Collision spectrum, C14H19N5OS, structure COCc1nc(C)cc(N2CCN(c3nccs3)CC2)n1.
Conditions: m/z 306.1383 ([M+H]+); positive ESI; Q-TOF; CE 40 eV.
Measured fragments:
strong (>30%): 107.061 [C6H7N2+] 127.033 [C5H7N2S+] 148.088 [C8H10N3+] 149.095 153.049 [C7H9N2S+] 180.114 [C9H14N3O+]
medium (5-30%): 100.022 111.001 [C4H3N2S+] 125.018 [C5H5N2S+] 133.076 [C8H9N2+] 135.080 151.033 [C7H7N2S+] 174.103 [C10H12N3+] 206.129 [C11H16N3O+] 274.112 [C13H16N5S+] 306.138 [C14H20N5OS+]
CCS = 174.2
